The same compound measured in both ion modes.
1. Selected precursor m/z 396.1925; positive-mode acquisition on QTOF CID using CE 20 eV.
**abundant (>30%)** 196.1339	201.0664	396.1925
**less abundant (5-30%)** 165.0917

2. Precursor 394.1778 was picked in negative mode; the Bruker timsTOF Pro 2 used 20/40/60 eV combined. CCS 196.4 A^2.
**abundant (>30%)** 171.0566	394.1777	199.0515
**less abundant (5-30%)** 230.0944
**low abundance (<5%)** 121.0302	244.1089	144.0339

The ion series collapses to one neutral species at 395.1852 from 396.1925 as [M+H]+; 395.1851 from 394.1778 as [M-H]-.
1. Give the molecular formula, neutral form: C22H25N3O4
2. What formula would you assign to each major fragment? from the [M+H]+ precursor, 201.0664 C11H9N2O2+, 196.1339 C11H18NO2+, 165.0917 C10H13O2+
3. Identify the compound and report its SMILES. COc1ccc(CCN(C)C(=O)CCc2nc3ccccc3c(=O)[nH]2)cc1OC
